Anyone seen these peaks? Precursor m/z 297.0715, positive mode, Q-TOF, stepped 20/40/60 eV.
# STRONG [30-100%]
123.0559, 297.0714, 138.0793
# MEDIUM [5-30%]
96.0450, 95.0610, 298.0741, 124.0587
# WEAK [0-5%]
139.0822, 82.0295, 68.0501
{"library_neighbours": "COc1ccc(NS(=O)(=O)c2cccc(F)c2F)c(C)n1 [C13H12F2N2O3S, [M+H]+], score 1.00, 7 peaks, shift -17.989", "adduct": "[M+H]+", "formula": "C13H13FN2O3S", "fragments": "138.0793 C7H10N2O+", "smiles": "COc1ccc(NS(=O)(=O)c2ccc(F)cc2)c(C)n1", "name": "4-fluoro-N-(6-methoxy-2-methylpyridin-3-yl)benzene-1-sulfonamide"}
